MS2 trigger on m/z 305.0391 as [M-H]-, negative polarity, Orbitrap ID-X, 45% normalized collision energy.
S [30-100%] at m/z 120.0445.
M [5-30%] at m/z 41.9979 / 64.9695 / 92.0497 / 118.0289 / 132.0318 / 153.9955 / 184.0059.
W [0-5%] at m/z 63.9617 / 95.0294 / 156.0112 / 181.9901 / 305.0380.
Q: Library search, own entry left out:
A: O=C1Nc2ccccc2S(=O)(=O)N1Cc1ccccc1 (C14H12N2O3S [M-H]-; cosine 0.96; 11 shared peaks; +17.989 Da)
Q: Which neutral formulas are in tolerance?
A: C8H12FN6O2PS (-0.1 ppm), C10H20Cl2O4S (+1.4 ppm), C14H11FN2O3S (-3.5 ppm); 37 CHNOPSFCl formulas within 5 ppm
Q: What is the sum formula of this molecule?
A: C14H11FN2O3S
Q: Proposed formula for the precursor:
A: C14H10FN2O3S-
Q: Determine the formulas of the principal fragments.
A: 132.0318 C7H4N2O-; 120.0445 C7H6NO-; 41.9979 CNO-
Q: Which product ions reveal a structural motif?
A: 41.9979 = cyanate
Q: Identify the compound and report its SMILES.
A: O=C1Nc2ccccc2S(=O)(=O)N1Cc1ccc(F)cc1
